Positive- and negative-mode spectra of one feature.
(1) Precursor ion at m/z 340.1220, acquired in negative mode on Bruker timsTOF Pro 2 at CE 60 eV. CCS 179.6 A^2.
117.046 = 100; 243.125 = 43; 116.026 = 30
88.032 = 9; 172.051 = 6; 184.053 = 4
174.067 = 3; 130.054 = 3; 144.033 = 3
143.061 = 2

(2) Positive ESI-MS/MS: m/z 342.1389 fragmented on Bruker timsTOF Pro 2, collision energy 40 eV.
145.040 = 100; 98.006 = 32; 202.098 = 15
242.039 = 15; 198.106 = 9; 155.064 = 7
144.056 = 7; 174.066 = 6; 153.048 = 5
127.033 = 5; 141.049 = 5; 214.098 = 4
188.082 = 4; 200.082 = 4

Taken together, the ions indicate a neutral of 341.1293 from 340.1220 as [M-H]-; 341.1316 from 342.1389 as [M+H]+.
1. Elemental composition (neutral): C17H19N5OS
2. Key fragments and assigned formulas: from the [M-H]- precursor, 243.125 C13H15N4O-; 184.053 C10H6N3O-; 174.067 C9H8N3O-; 172.051 C9H6N3O-; 117.046 C7H5N2-
3. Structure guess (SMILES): O=C(c1n[nH]c2ccccc12)N1CCCN(Cc2cscn2)CC1
